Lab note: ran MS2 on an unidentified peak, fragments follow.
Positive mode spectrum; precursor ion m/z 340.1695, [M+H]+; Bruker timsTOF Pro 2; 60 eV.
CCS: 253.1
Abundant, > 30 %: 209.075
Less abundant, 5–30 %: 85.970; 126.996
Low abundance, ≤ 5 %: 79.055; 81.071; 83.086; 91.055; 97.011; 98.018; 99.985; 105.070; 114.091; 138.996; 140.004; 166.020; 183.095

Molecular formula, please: C16H25N3O3S
Output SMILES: c1(NC(=O)N2CCOC(C(C)O)C2)ncc(C2CCCCC2)s1
Compound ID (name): N-(5-cyclohexyl-1,3-thiazol-2-yl)-2-(1-hydroxyethyl)morpholine-4-carboxamide
